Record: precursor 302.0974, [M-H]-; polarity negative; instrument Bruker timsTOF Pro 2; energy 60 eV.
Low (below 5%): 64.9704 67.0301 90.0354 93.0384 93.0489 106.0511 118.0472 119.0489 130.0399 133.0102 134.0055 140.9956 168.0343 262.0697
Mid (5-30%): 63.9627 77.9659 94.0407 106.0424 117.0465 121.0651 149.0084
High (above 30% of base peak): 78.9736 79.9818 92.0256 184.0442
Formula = C15H17N3O2S
Rdbe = 9
Smiles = C(#C)Cn1cc(CNS(=O)(=O)c2ccccc2CC)cn1
